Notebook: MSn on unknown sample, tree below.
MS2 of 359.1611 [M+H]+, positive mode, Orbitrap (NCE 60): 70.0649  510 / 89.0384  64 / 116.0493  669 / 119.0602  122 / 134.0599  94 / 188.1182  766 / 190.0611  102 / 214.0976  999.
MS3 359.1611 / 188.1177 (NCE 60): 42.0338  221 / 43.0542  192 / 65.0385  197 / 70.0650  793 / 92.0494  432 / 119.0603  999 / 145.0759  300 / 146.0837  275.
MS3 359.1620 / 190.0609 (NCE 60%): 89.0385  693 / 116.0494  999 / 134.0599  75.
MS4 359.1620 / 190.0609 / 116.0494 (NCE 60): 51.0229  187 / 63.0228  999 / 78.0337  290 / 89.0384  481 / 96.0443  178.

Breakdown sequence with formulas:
C20H19N6O+, minus C9H5N3O gives C11H14N3+
FORMULA: C20H18N6O
SMILES: Cc1ncn(-c2ccc(NC(=O)c3cc(-c4ccccn4)n[nH]3)cc2)c1C
